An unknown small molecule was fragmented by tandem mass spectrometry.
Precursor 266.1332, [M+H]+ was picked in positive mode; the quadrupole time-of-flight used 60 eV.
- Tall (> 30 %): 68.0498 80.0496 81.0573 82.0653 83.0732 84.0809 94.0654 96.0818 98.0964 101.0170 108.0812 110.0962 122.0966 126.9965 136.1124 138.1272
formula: C13H19N3OS
smiles: C=C(C)CN1CCCC(C(=O)Nc2nccs2)C1
